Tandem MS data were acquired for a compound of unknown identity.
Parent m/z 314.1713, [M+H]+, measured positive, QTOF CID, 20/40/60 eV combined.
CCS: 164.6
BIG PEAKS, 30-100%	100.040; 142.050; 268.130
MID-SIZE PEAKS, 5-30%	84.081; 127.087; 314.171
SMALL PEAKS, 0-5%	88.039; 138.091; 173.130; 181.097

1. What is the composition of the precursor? C14H24N3O5+
2. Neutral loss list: C2H6O (ethanol) to 268.130
3. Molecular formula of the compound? C14H23N3O5
4. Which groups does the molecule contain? amide; carbamate; piperidine
5. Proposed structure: CCOC(=O)NC1CCCN(C(=O)CCN2CCOC2=O)C1
